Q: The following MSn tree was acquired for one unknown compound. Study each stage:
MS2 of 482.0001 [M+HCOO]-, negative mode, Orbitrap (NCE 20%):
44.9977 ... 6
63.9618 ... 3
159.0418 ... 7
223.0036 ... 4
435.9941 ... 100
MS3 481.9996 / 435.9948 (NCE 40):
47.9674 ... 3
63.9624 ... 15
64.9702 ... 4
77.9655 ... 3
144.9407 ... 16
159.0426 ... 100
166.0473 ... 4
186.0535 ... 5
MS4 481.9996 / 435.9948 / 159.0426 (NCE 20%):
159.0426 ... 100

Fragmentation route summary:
C16H16BrF3N3O4S-, minus CH2O2 gives C15H14BrF3N3O2S-, minus C7H8BrN3O2S gives C8H6F3-
{"formula": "C15H15BrF3N3O2S", "smiles": "O=S(=O)(Cc1ccc(C(F)(F)F)cc1)N1CC(Cn2cc(Br)cn2)C1"}
